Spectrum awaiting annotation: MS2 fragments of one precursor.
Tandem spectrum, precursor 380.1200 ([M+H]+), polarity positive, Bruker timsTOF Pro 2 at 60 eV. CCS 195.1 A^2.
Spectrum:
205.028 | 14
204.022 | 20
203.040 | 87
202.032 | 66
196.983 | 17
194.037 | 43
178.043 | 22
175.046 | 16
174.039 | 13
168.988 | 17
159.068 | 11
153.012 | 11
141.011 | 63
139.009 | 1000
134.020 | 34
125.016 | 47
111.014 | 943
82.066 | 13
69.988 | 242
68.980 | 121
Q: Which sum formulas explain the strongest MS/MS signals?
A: 202.032 C11H8NOS+, 125.016 C5H5N2S+, 111.014 C5H5NS+
Q: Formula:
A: C18H22ClN3O2S
Q: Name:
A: [(1-{2-[(4-chlorophenoxy)methyl]-4-methyl-1,3-thiazole-5-carbonyl}pyrrolidin-3-yl)methyl](methyl)amine
Q: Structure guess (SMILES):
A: s1c(COc2ccc(Cl)cc2)nc(C)c1C(=O)N1CCC(CNC)C1
